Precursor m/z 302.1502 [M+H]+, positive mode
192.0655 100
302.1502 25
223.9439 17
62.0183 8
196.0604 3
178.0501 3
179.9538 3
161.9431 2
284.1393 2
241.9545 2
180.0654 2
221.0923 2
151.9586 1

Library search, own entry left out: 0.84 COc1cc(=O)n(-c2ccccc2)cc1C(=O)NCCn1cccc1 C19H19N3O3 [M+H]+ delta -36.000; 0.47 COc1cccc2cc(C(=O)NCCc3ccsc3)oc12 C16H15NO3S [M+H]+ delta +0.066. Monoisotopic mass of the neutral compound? 301.1426. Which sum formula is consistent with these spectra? C16H19N3O3. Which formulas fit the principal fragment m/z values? 192.0655 C10H10NO3+; 178.0501 C9H8NO3+. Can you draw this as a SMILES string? C1CCc2c(C(=O)NCCn3cccc3)c(OC)cc(=O)n21. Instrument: Orbitrap ID-X. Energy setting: NCE 20.
